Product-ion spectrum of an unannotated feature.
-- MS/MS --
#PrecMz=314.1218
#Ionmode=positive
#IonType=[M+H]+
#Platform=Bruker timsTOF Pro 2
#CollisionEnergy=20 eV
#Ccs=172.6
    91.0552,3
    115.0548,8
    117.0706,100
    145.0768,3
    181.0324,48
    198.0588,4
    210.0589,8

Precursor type [M+H]+; M(neutral) = 314.1218 - 1.0073 = 313.1145 Da.
Accurate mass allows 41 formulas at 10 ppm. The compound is C18H19NO2S (+2.8 ppm, 10 rings plus double bonds).
Formulas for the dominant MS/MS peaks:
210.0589 C10H12NO2S+, loss of C8H8
198.0588 C9H12NO2S+, loss of C9H8
181.0324 C9H9O2S+, loss of C9H11N
117.0706 C9H9+, loss of C9H11NO2S
115.0548 C9H7+, loss of C9H13NO2S
91.0552 C7H7+, loss of C11H13NO2S; benzyl/tropylium
Which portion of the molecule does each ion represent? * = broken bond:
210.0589 *CNS(=O)(=O)c1ccc2c(c1)CCC2
181.0324 *S(=O)(=O)c1ccc2c(c1)CCC2
91.0552 *Cc1ccccc1*
Identified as O=S(=O)(NCC1Cc2ccccc21)c1ccc2c(c1)CCC2 (molecular formula C18H19NO2S).
